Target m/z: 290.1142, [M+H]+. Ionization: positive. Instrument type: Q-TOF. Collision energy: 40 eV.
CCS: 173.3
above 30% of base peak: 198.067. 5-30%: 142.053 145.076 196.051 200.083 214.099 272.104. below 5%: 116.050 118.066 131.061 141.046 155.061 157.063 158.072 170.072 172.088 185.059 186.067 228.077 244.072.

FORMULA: C14H15N3O4
SMILES: CCOCC(=O)Nc1cccc(-n2ccc(C(=O)O)n2)c1
NAME: 1-[3-(2-ethoxyacetamido)phenyl]-1H-pyrazole-3-carboxylic acid
